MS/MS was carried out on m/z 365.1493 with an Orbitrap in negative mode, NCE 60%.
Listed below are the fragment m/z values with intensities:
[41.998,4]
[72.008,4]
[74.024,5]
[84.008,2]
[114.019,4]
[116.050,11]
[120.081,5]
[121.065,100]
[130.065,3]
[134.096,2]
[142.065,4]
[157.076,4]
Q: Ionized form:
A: [M-H]-
Q: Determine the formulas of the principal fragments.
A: 142.065 C10H8N-; 121.065 C8H9O-; 120.081 C8H10N-; 116.050 C8H6N-; 74.024 C2H4NO2-
Q: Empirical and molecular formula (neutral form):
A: C21H22N2O4
Q: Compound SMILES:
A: Cc1ccc(C)c(OCC(=O)NC(Cc2c[nH]c3ccccc23)C(=O)O)c1
Q: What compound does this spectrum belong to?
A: 2-[2-(2,5-dimethylphenoxy)acetamido]-3-(1H-indol-3-yl)propanoicacid
